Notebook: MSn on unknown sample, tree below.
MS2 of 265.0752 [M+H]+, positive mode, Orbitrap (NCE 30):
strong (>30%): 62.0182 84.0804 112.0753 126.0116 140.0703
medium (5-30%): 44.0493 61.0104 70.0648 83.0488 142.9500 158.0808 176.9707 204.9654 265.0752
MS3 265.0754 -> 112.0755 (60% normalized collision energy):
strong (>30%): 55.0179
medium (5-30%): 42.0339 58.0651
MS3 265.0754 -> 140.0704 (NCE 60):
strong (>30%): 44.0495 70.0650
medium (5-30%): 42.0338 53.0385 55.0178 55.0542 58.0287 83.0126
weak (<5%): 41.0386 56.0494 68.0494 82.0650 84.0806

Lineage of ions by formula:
C11H13N4O2S+ -(C5H3N3OS)-> C6H10NO+
1. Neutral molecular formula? C11H12N4O2S
2. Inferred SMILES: CN1CCCC(c2nc(-c3ccsn3)no2)C1=O
